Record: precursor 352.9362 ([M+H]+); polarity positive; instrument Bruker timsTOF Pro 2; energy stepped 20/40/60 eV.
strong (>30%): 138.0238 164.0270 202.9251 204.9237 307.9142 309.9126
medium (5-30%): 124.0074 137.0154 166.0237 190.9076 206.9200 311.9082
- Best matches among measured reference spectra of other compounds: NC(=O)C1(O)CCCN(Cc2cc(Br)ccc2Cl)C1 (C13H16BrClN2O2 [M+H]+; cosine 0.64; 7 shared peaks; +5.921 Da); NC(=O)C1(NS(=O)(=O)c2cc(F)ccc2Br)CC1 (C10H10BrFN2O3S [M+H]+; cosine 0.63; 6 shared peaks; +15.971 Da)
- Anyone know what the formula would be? C10H10BrClN2O3S
- Major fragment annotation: 307.9142 C9H8BrClNO2S+
- SMILES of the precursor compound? NC(=O)C1(NS(=O)(=O)c2cc(Br)ccc2Cl)CC1
